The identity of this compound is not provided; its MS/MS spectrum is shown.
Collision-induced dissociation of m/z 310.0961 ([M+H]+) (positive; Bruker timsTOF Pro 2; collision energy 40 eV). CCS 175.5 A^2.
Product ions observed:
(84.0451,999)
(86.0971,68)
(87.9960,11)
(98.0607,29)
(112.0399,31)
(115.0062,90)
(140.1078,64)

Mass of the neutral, [M+H]+ basis: 310.0961 - 1.0073 = 309.0888 Da
Accurate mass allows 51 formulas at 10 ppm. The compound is C14H16ClN3O3 (+2.6 ppm, 8 rings plus double bonds).
Breaking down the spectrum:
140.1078 C8H14NO+, loss of C6H3ClN2O2
86.0971 C5H12N+, loss of C9H5ClN2O3
84.0451 C4H6NO+, loss of C10H11ClN2O2
Note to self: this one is CC(C)CN1CC(c2nc(-c3ccc(Cl)o3)no2)CC1=O, C14H16ClN3O3.
